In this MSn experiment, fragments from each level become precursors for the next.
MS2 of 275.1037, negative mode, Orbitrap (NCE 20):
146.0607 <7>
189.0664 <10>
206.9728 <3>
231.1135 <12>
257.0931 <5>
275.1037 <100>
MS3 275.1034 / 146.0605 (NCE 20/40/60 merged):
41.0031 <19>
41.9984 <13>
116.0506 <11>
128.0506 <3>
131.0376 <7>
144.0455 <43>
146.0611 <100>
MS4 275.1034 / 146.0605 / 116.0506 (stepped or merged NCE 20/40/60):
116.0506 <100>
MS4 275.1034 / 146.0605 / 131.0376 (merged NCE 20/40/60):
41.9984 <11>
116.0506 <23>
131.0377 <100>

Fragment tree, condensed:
C14H15N2O4-, minus C5H7NO3 gives C9H8NO-, minus CH2O gives C8H6N-
C14H15N2O4-, minus C5H7NO3 gives C9H8NO-, minus CH3 gives C8H5NO-
adduct	[M-H]-
formula	C14H16N2O4
smiles	O=C(O)CCCNC(=O)c1ccc2c(c1)CCC(=O)N2
